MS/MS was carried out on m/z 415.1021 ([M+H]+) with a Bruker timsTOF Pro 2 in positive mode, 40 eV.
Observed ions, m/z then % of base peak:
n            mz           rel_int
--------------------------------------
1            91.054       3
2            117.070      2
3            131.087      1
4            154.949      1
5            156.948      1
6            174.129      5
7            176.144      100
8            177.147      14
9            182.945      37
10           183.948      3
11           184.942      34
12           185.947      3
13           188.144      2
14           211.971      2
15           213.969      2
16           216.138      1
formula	C21H23BrN2O2
smiles	O=C(NCC(=O)N1CCC(Cc2ccccc2)CC1)c1ccc(Br)cc1
